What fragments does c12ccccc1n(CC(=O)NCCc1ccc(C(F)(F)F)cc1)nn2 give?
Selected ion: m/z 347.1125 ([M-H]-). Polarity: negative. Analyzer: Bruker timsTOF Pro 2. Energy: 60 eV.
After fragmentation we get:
| m/z | rel. int. |
|---|---|
| 77.0400 | 100 |
| 90.0357 | 9 |
| 118.0399 | 80 |
| 118.0444 | 17 |
| 143.0538 | 9 |
| 160.0455 | 3 |
CCS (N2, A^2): 177.9
